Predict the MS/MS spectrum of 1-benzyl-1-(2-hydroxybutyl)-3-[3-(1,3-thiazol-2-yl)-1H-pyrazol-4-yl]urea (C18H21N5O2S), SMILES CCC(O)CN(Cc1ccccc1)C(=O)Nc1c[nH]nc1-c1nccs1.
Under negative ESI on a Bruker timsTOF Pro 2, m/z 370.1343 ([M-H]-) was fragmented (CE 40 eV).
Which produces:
#;m/z;Intensität
1;83.9917;0.21
2;133.0160;0.38
3;138.0130;0.16
4;160.1136;0.06
5;163.9934;0.03
6;165.0239;0.34
7;191.0036;1.00
8;239.0520;0.10
